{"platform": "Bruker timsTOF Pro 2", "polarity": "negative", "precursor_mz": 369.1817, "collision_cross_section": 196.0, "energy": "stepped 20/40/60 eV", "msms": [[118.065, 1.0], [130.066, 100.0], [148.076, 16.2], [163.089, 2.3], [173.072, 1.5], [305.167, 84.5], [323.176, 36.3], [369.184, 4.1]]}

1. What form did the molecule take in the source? [M+HCOO]-
2. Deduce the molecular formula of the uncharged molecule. C20H24N2O2
3. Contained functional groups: alcohol; urea; benzene ring
4. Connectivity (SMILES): Cc1ccc(CCNC(=O)NC2c3ccccc3CC2O)c(C)c1
5. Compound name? 1-[2-(2,4-dimethylphenyl)ethyl]-3-[(1S,2R)-2-hydroxy-2,3-dihydro-1H-inden-1-yl]urea
